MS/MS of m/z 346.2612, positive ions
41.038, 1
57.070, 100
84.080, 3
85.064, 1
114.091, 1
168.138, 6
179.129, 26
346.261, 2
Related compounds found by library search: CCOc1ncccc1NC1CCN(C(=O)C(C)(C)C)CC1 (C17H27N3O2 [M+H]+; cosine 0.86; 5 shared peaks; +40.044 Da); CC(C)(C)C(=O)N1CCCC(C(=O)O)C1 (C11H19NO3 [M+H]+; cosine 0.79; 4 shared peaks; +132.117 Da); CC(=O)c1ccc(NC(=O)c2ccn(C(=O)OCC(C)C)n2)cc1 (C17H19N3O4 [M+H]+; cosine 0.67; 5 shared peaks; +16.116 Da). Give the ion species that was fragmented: [M+H]+. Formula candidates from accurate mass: C16H32FN5O2 (-0.2 ppm), C17H36N3O2P (-1.7 ppm), C18H36ClN3O (-2.2 ppm), C19H31N5O (+3.1 ppm), C19H39NS2 (+4.4 ppm). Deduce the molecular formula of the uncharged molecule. C19H31N5O. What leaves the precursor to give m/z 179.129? C10H17NO. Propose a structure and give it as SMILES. CN(C)c1cc(N(C2CC2)C2CCN(C(=O)C(C)(C)C)CC2)ncn1. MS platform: Orbitrap ID-X. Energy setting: NCE 45%.
